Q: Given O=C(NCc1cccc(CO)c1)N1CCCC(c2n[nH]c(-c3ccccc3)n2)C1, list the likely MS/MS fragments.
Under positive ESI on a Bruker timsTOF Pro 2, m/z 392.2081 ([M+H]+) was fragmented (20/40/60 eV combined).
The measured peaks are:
high (above 30% of base peak): 255.1246 [C14H15N4O+] 392.2089 [C22H26N5O2+]. mid (5-30%): 212.1186 [C13H14N3+] 229.1452 [C13H17N4+] 210.1029 [C13H12N3+] 374.1983 [C22H24N5O+] 200.1183 [C12H14N3+] 121.0653 [C8H9O+].
